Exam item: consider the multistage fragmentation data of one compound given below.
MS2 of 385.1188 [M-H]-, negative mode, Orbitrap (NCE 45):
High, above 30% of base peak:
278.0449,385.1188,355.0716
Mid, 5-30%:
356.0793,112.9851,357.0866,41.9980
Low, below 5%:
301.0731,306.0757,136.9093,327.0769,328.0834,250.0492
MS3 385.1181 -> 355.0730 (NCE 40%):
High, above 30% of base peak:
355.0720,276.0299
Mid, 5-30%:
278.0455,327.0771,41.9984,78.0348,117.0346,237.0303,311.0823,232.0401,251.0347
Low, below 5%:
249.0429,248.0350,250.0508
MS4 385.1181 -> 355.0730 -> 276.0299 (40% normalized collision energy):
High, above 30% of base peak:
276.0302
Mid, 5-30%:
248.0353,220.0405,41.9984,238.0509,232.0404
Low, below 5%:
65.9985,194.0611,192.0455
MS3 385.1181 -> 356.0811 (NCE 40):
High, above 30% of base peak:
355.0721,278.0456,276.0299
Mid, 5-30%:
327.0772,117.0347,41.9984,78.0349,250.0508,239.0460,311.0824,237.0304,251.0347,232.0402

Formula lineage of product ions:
C23H17N2O4- -(C2H6)-> C21H11N2O4- -(C5H5N)-> C16H6NO4-
C23H17N2O4- -(C2H5)-> C21H12N2O4-
Q: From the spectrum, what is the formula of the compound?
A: C23H18N2O4
Q: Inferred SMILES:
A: c1cccc(-c2cc(=O)c3ccc(NC(=O)c4ccncc4)cc3o2)c1OCC
